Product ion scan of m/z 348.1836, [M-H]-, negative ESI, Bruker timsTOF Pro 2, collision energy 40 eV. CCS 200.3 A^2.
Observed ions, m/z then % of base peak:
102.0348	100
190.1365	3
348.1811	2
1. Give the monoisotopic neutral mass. 349.1903
2. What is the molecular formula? C20H23N5O
3. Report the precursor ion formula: C20H22N5O-
4. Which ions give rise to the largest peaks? 102.0348 C7H4N-
5. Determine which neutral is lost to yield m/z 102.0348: C13H18N4O
6. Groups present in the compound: amide, tertiary amine, nitrile, benzene ring, pyridine, piperazine
7. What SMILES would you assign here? CCN1CCN(c2ccc(CNC(=O)c3ccc(C#N)cc3)cn2)CC1
8. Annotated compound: 4-cyano-N-{[6-(4-ethylpiperazin-1-yl)pyridin-3-yl]methyl}benzamide
